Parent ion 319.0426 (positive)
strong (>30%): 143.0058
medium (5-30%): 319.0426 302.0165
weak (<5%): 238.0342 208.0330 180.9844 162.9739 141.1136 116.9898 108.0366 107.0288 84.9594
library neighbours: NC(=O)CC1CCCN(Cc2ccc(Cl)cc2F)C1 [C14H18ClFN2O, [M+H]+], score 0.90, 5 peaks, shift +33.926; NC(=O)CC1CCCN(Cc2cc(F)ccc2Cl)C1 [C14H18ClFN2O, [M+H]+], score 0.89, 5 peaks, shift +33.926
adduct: [M+H]+
formula: C11H12ClFN4O2S
precursor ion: C11H13ClFN4O2S+
smiles: c1(F)ccc(Cn2cc(CCS(N)(=O)=O)nn2)cc1Cl
instrument: Orbitrap ID-X
collision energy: stepped or merged NCE 20/30/60
